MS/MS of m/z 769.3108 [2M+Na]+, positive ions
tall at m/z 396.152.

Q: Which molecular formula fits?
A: C17H22F3N3O3
Q: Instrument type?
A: Bruker timsTOF Pro 2
Q: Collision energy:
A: 20 eV
Q: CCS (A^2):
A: 260.1
